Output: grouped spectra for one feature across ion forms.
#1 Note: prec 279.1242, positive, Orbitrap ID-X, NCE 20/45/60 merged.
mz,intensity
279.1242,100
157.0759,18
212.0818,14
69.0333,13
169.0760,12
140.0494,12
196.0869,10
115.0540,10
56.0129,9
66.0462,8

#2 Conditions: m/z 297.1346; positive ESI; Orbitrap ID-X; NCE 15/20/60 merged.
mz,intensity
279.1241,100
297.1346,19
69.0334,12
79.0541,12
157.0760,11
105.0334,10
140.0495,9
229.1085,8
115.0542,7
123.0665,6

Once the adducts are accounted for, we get 296.1275 from 279.1242 as [M+H-H2O]+, 296.1273 from 297.1346 as [M+H]+.
MolecularFormula:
C16H16N4O2
Which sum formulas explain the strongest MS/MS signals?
from the [M+H]+ precursor, 279.1241 C16H15N4O+; 157.0760 C10H9N2+; 140.0495 C10H6N+; 105.0334 C7H5O+; 79.0541 C6H7+
Structure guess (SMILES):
OC(c1ccccc1)c1cnn(Cc2noc(C3CC3)n2)c1
